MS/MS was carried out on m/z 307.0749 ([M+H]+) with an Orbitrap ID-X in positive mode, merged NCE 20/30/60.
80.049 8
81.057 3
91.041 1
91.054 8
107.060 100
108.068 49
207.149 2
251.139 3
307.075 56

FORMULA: C14H14N2O4S
FRAGMENTS: 108.068 C6H8N2+, 107.060 C6H7N2+, 91.054 C7H7+
SMILES: Nc1ccc(NS(=O)(=O)c2ccc3c(c2)OCCO3)cc1
